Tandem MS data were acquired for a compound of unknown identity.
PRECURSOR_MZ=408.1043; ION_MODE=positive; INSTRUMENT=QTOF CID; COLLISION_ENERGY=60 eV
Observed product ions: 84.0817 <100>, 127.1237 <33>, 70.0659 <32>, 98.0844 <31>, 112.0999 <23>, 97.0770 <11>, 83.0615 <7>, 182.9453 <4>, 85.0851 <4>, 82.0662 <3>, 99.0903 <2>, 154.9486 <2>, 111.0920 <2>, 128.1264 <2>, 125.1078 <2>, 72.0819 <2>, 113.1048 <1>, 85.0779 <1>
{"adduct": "[M+H]+", "neutral_mass": "407.0957", "precursor_ion": "C17H23BrN5O2+", "formula": "C17H22BrN5O2", "smiles": "CCN1CCN(CC(=O)NCc2noc(-c3cccc(Br)c3)n2)CC1"}
